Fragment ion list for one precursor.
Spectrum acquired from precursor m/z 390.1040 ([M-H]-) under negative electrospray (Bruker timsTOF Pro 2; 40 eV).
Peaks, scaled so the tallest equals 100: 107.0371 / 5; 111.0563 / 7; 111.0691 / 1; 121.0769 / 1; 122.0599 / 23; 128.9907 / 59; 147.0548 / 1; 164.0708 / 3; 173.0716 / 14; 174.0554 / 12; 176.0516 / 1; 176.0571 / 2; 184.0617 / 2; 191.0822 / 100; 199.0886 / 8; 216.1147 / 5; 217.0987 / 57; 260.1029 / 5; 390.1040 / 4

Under [M-H]-, neutral M equals 390.1040 + 1.0073 = 391.1113 Da.
Taking C19H19ClFN3O3 from the 142 candidates at 10 ppm (+3.5 ppm error, RDBE 11).
Interpreting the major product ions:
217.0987 C12H13N2O2-, loss of C7H5ClFNO
191.0822 C10H11N2O2-, loss of C9H7ClFNO
173.0716 C10H9N2O-, loss of C9H9ClFNO2
128.9907 C6H3ClF-, loss of C13H15N3O3
122.0599 C7H8NO-, loss of C12H10ClFN2O2
Answer: C19H19ClFN3O3, CCc1c[nH]c(=O)c(C(=O)N2CCN(C(=O)c3c(F)cccc3Cl)CC2)c1
